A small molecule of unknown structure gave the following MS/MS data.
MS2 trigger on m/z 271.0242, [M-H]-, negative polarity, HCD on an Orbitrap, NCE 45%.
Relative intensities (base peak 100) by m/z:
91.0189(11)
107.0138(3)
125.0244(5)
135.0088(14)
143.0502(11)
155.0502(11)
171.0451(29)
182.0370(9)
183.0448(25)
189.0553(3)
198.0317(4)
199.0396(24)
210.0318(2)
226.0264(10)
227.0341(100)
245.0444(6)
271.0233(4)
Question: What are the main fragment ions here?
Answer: 227.0341 C13H7O4-, 226.0264 C13H6O4-, 199.0396 C12H7O3-, 183.0448 C12H7O2-, 182.0370 C12H6O2-
Question: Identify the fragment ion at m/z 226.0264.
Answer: C13H6O4-
Question: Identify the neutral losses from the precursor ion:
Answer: CO2 (carbon dioxide) to 227.0341
Question: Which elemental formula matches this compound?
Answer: C14H8O6
Question: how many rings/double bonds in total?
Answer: 11
Question: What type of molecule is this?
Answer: Benzopyrans / 1-benzopyrans
Question: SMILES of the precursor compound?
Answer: O=C(O)c1cc(O)c2c(=O)c3cc(O)ccc3oc2c1
